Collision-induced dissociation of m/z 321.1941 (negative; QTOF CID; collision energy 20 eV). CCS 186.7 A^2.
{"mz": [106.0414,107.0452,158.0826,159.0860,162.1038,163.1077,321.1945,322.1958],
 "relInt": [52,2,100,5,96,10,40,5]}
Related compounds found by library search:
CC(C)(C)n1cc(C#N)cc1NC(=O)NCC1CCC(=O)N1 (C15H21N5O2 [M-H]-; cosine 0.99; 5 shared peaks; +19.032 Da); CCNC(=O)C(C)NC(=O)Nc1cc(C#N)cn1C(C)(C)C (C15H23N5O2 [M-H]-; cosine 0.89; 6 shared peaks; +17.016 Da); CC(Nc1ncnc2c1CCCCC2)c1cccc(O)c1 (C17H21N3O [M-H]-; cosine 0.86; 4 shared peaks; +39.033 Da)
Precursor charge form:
[M-H]-
Deduce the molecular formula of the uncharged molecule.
C16H26N4O3
Formula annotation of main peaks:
162.1038 C9H12N3-; 158.0826 C7H12NO3-; 106.0414 C5H4N3-
Write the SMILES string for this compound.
COCCC(C)(O)CNC(=O)Nc1cc(C#N)cn1C(C)(C)C
